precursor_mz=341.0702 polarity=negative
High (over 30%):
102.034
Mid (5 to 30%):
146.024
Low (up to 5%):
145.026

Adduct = [M-H]-
Formula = C18H15ClN2O3
Smiles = c1cc(Cl)ccc1CCNC(=O)COC(=O)c1ccc(C#N)cc1
Instrument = Orbitrap ID-X
Collision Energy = 60% (normalized)
